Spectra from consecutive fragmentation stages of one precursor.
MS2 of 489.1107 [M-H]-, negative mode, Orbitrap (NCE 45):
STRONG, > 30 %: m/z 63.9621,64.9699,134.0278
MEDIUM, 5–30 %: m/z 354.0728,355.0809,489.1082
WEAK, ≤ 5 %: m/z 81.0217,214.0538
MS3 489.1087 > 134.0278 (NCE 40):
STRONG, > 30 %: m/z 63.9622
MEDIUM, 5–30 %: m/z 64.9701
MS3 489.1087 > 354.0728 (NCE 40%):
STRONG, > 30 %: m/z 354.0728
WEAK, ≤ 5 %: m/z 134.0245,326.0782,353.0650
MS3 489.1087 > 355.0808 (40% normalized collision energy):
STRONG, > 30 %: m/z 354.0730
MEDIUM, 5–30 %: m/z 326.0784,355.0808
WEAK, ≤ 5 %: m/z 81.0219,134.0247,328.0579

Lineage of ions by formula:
C24H20F3N2O4S- -(C20H12F3NO2)-> C4H8NO2S-
Question: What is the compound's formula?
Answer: C24H21F3N2O4S
Question: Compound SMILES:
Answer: O=C(Cn1cc(S(=O)(=O)N2CCCC2)ccc1=O)c1ccc(-c2cccc(C(F)(F)F)c2)cc1
Question: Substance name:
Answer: TBOPP
